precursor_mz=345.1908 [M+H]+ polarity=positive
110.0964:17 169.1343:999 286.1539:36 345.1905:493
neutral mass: 344.1824
formula: C16H23F3N4O
rdbe: 6
smiles: C1CN(CC(=O)NC)CCC1CN(C)c1cc(C(F)(F)F)ccn1
instrument: Bruker timsTOF Pro 2
collision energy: 20 eV
ccs: 178.1
